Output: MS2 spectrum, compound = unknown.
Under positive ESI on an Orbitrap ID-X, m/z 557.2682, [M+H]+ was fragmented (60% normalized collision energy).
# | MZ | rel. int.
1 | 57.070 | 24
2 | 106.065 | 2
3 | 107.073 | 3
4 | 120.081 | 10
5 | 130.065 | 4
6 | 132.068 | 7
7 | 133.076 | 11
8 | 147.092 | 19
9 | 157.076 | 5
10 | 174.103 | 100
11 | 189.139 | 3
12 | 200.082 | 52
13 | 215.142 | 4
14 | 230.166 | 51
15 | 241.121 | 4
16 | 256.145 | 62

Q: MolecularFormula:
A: C31H33FN6O3
Q: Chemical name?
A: Pexmetinib
Q: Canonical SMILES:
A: Cc1ccc(-n2nc(C(C)(C)C)cc2NC(=O)NCc2cc(F)ccc2Oc2ccc3c(cnn3CCO)c2)cc1
